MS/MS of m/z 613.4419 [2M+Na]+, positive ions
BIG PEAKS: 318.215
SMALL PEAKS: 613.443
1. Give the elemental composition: C16H29N3O2
2. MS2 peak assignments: 318.215 C16H29N3NaO2+
3. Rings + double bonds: 4
4. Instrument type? Bruker timsTOF Pro 2
5. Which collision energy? stepped 20/40/60 eV
6. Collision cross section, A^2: 250.3
